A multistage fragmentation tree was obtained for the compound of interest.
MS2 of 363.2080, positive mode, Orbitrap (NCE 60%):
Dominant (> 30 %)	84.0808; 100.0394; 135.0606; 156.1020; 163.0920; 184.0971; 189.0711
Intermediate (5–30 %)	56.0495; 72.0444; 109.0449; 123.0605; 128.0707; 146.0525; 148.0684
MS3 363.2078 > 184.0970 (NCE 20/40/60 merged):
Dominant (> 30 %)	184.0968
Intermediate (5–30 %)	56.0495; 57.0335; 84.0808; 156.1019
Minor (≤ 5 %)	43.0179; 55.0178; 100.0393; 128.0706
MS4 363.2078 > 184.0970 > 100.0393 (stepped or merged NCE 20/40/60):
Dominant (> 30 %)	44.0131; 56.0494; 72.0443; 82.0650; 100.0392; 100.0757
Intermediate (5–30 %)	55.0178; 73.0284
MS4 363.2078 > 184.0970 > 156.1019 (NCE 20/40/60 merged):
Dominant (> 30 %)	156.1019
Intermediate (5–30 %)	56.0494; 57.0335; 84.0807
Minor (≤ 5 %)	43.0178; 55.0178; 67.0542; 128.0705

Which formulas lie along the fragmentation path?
C20H28FN2O3+ -(C11H14FN)-> C9H14NO3+ -(C5H8O)-> C4H6NO2+
C20H28FN2O3+ -(C11H14FN)-> C9H14NO3+ -(CO)-> C8H14NO2+
1. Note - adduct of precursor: [M+H]+
2. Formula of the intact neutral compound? C20H27FN2O3
3. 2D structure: CC1Cc2cc(F)ccc2C(C)N1C(=O)CCC(=O)N1CCC(O)CC1
